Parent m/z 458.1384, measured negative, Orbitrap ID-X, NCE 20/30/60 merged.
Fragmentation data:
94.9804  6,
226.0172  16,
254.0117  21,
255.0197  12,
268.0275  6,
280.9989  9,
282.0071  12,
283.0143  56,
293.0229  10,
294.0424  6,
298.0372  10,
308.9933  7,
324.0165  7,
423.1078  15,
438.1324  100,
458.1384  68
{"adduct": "[M-H]-", "formula": "C22H23ClFN5O3", "smiles": "COc1cc2ncnc(Nc3cccc(Cl)c3F)c2cc1OC(=O)N1CCN(C)CC1C"}
